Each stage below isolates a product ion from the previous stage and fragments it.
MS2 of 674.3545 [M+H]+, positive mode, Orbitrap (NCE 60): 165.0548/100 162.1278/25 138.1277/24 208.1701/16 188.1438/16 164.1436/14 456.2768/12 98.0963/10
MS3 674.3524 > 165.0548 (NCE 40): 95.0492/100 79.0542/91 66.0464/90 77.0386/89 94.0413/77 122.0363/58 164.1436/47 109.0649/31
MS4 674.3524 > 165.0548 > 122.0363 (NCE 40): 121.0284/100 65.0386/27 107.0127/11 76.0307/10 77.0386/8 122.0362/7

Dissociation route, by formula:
C36H52NO11+ -(C27H43NO8)-> C9H9O3+ -(C2H3O)-> C7H6O2+
1. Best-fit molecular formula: C36H51NO11
2. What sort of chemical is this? Steroids and steroid derivatives / Steroidal alkaloids
3. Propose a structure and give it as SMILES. CC1(O)C2CCC(C)CN2CC2C3(O)CC45OC6(O)C(OC(=O)c7ccc(OC)c(OC)c7)CCC4(C)C6CCC5C3(O)CC(O)C21O
4. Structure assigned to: veratridine
